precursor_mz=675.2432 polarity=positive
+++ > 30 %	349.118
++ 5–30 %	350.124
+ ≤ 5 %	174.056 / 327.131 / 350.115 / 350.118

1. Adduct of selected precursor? [2M+Na]+
2. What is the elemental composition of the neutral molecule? C18H18N2O4
3. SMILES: Cc1cc(C)nc(C(=O)N2CCOc3ccccc3C2C(=O)O)c1
4. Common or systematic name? 4-(4,6-dimethylpyridine-2-carbonyl)-2,3,4,5-tetrahydro-1,4-benzoxazepine-5-carboxylic acid
5. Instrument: Bruker timsTOF Pro 2
6. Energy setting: 20 eV
7. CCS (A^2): 256.0
